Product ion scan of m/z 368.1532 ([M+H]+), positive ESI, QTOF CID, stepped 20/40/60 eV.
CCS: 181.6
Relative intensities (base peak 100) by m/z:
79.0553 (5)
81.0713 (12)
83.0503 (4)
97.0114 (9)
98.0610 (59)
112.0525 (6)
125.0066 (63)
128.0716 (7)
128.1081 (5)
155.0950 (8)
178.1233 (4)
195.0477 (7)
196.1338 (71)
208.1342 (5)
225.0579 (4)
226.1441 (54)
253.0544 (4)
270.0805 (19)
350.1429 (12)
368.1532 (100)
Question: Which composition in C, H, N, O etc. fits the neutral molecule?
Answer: C18H25NO5S
Question: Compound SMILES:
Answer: CC1(C)C(O)CC1NC(=O)C1(S(=O)(=O)c2ccccc2)CCOCC1
